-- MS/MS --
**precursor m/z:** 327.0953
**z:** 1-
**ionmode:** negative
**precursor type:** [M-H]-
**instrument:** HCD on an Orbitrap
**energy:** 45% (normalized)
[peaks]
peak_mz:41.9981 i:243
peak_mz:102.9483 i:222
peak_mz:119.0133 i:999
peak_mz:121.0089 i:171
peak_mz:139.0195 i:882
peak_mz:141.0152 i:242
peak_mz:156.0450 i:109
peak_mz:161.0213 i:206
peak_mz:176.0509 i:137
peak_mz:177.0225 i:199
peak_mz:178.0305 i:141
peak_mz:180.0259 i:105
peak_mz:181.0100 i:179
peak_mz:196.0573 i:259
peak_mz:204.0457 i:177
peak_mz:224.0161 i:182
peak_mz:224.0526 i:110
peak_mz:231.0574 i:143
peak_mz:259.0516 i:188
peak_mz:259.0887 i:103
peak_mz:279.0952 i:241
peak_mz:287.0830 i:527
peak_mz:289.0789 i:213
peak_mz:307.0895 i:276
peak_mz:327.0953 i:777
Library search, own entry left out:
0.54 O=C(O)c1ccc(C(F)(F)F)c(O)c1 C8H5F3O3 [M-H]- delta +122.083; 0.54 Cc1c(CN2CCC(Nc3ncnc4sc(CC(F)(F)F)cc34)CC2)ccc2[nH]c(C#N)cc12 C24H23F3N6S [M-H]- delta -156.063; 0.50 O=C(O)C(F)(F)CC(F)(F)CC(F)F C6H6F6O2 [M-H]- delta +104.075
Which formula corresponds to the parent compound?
C15H15F3N2O3
Top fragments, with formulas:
307.0895 C15H13F2N2O3-, 287.0830 C15H12FN2O3-, 141.0152 C7H3F2O-, 119.0133 C7H3O2-, 41.9981 CNO-
Which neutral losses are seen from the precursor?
FH (hydrogen fluoride) to 307.0895
Notes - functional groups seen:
amide; lactam; phenol; benzene ring; piperazine; trifluoromethyl
Deduced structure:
c1cc(O)cc(C(=O)N2CCN(C3CC3)C(=O)C2)c1C(F)(F)F
